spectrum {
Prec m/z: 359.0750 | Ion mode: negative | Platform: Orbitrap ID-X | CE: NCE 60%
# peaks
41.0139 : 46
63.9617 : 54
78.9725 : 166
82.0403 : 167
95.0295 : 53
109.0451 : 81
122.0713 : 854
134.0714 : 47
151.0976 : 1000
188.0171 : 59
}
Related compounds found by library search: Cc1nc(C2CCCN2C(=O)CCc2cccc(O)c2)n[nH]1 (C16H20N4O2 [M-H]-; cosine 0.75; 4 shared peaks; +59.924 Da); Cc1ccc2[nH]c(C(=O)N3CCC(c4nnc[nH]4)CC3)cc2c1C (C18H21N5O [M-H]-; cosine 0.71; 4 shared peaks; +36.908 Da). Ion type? [M+Cl]-. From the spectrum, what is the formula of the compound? C14H17FN4O2S. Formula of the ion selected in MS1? C14H17ClFN4O2S-. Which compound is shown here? 3-{1-[(3-FLUOROPHENYL)METHANESULFONYL]PYRROLIDIN-2-YL}-5-METHYL-4H-1,2,4-TRIAZOLE. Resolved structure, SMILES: Cc1nc(C2CCCN2S(=O)(=O)Cc2cccc(F)c2)n[nH]1.
